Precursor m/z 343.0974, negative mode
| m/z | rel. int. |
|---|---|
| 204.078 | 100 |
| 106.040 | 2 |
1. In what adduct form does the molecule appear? [M-H-H2O]-
2. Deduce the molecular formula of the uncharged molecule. C17H19ClN4O3
3. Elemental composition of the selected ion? C17H16ClN4O2-
4. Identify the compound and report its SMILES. Cc1cn(-c2ccccc2Cl)nc1C(=O)N1CCOC(C)C1C(N)=O
5. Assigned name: (2R,3S)-4-[1-(2-chlorophenyl)-4-methyl-1H-pyrazole-3-carbonyl]-2-methylmorpholine-3-carboxamide
6. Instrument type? Bruker timsTOF Pro 2
7. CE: 40 eV
8. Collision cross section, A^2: 187.9
